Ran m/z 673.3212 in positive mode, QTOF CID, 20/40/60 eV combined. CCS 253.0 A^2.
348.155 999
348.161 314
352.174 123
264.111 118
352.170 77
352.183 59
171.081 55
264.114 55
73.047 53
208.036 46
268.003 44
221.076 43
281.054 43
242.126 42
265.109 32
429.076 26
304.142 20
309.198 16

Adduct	[2M+Na]+
Neutral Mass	325.1651
Formula	C16H19N7O
Smiles	CC(NC(=O)c1ccn(CCc2ccccc2)n1)c1nnnn1C
